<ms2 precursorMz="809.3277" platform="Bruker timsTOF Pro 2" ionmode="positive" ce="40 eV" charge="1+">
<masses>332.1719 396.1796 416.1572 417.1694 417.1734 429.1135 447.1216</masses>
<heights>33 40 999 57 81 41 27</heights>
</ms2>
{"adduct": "[2M+Na]+", "neutral_mass": "393.1689", "formula": "C22H23N3O4"}
